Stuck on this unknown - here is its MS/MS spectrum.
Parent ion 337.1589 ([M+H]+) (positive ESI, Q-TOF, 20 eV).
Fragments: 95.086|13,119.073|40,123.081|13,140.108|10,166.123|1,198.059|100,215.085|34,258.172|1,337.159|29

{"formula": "C17H24N2O3S", "groups": "amide; aniline nitrogen; sulfonamide; benzene ring", "smiles": "C1CC2CC1CC2C(=O)NC(C)c1ccccc1NS(C)(=O)=O", "name": "N-[1-(2-methanesulfonamidophenyl)ethyl]bicyclo[2.2.1]heptane-2-carboxamide"}
